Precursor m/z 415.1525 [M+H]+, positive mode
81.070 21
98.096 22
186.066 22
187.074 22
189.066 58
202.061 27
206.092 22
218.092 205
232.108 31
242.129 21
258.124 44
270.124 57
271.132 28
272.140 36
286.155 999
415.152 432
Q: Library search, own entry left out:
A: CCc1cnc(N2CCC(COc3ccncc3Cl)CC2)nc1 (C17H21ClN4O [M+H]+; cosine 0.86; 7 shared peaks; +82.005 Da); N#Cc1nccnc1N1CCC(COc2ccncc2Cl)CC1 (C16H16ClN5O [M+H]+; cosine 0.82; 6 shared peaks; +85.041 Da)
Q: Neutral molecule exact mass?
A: 414.1459
Q: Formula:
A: C21H23ClN4O3
Q: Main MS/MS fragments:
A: 286.155 C16H20N3O2+, 218.092 C11H12N3O2+, 189.066 C10H9N2O2+
Q: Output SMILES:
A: COc1cc2ncnc(N3CCC(COc4ccncc4Cl)CC3)c2cc1OC
Q: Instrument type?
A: Orbitrap ID-X
Q: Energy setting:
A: merged NCE 20/30/60
